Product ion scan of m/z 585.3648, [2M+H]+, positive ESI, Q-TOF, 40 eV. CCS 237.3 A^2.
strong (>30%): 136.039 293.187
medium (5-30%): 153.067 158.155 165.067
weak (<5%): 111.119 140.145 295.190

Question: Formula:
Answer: C16H24N2O3
Question: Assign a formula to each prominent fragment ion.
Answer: 293.187 C16H25N2O3+, 165.067 C8H9N2O2+, 158.155 C9H20NO+, 153.067 C7H9N2O2+, 140.145 C9H18N+, 136.039 C7H6NO2+
Question: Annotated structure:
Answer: Cc1cc(=O)[nH]cc1C(=O)NCC1CCOC1C(C)(C)C
